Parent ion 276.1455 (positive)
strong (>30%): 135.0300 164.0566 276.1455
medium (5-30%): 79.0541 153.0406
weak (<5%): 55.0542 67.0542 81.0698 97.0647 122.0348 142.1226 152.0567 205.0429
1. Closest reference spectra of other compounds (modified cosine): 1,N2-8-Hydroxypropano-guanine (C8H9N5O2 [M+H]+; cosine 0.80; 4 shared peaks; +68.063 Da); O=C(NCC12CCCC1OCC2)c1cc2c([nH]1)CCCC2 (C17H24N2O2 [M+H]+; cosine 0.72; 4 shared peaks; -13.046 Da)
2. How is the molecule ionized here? [M+H]+
3. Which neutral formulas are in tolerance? C13H17N5O2 (0.0 ppm), C13H25NOS2 (+1.7 ppm), C10H21ClF3N3 (+2.2 ppm), C8H17F4N5O (+4.7 ppm); 8 CHNOPSFCl formulas within 5 ppm
4. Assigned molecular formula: C13H17N5O2
5. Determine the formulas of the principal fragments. 164.0566 C6H6N5O+, 135.0300 C5H3N4O+, 79.0541 C6H7+
6. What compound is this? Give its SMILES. n1c(N2CCC3(CCCOC3)C2)[nH]c(=O)c2cn[nH]c12
7. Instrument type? Orbitrap ID-X
8. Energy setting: stepped or merged NCE 20/45/60
